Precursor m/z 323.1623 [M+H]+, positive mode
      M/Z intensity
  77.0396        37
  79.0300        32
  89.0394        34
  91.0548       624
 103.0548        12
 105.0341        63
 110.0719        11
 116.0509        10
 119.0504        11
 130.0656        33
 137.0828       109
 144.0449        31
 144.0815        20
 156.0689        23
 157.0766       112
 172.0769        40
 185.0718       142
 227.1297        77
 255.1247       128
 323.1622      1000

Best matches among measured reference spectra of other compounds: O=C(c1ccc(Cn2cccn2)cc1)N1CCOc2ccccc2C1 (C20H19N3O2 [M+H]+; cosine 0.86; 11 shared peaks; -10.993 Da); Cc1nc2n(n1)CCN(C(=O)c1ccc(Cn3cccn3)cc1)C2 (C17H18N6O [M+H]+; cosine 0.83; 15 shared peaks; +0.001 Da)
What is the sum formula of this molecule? C17H18N6O
Deduced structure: Cc1nnc2n1CCN(C(=O)c1ccc(Cn3cccn3)cc1)C2
Which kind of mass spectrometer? Bruker timsTOF Pro 2
Collision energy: stepped 20/40/60 eV
Collision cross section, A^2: 170.2
